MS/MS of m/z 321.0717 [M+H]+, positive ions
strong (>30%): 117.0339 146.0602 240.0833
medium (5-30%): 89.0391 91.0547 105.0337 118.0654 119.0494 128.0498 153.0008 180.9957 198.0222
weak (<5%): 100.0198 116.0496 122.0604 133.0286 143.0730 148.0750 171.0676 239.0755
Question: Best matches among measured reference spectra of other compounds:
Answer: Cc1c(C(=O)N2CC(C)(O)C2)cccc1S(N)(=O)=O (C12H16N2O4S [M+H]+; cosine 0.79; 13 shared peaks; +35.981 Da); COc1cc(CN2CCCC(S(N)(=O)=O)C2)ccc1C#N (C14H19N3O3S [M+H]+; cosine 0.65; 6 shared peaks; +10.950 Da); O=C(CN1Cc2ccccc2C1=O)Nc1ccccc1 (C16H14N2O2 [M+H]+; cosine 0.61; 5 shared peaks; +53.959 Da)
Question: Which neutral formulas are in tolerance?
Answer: C12H14F2N2O4S (+0.6 ppm), C10H16F3O6P (+2.4 ppm), C15H13F5S (-4.3 ppm), C11H17Cl2F3N2O (-8.1 ppm); 94 CHNOPSFCl formulas within 10 ppm
Question: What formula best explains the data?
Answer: C12H14F2N2O4S
Question: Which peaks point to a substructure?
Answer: 105.0337 = benzoyl
Question: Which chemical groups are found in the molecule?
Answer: amide; alcohol; sulfonamide; benzene ring
Question: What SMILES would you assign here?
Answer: Cc1c(C(=O)N2CC(O)(C(F)F)C2)cccc1S(N)(=O)=O
Question: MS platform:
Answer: Bruker timsTOF Pro 2
Question: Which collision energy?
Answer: 40 eV
Question: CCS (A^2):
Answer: 171.0
